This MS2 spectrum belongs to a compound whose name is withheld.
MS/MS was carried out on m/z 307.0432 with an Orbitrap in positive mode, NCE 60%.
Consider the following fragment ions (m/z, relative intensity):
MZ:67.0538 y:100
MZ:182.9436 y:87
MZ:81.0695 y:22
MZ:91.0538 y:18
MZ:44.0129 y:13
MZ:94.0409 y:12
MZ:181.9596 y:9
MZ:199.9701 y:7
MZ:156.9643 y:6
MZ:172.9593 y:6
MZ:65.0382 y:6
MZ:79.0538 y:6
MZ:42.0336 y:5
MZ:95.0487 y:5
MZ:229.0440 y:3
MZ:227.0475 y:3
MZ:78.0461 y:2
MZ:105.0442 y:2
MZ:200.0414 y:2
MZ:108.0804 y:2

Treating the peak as [M+H]+ leaves a neutral of 307.0432 - 1.0073 = 306.0359 Da.
Elemental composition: C14H15BrN2O, -2.8 ppm, RDBE 8.
Fragments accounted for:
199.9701 C7H7BrNO+, loss of C7H9N
182.9436 C7H4BrO+, loss of C7H12N2
181.9596 C7H5BrN+, loss of C7H11NO
91.0538 C7H7+, loss of C7H9BrN2O
81.0695 C6H9+, loss of C8H7BrN2O
67.0538 C5H7+, loss of C9H9BrN2O
44.0129 CH2NO+, loss of C13H14BrN
Identified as O=C(NN=C1CC2CCC1C2)c1ccccc1Br (molecular formula C14H15BrN2O).
